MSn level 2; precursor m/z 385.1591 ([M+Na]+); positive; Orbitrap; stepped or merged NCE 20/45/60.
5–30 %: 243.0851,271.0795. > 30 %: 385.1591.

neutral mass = 362.1703
formula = C16H22N6O4
class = Carboxylic acids and derivatives / Amino acids, peptides, and analogues
np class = Amino acids and Peptides > Small peptides
smiles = NC(=O)C1CCCN1C(=O)C(Cc1cnc[nH]1)NC(=O)C1CCC(=O)N1
name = protirelin
main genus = Homo
